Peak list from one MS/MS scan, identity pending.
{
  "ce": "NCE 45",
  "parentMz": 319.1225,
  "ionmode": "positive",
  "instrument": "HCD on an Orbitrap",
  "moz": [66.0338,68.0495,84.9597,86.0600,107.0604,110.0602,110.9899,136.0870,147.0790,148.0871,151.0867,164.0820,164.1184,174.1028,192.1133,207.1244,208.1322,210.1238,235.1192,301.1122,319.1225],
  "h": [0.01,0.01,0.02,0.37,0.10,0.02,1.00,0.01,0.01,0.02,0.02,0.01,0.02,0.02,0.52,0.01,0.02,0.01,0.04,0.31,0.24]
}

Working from [M+H]+: M = 319.1225 - 1.0073 = 318.1152 Da.
Mass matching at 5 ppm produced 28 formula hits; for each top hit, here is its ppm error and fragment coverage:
C7H20ClFN8OS -0.3 ppm, 53%
C15H18N4O2S +0.6 ppm, 99%
C12H19FN4O3S -3.0 ppm, 87%
C12H16F2N4O4 +4.0 ppm, 48%
C13H23N2O3PS -4.6 ppm, 60%
The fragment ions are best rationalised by C15H18N4O2S (delta +0.6 ppm, RDBE 9).
Major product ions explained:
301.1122 C15H17N4OS+, loss of water (H2O)
192.1133 C10H14N3O+, loss of C5H5NOS
110.9899 C5H3OS+, loss of C10H16N4O
107.0604 C6H7N2+, loss of C9H12N2O2S
86.0600 C4H8NO+, loss of C11H11N3OS
Answer: C15H18N4O2S, Cc1cc(N2CCOCC2)nc(CNC(=O)c2cccs2)n1
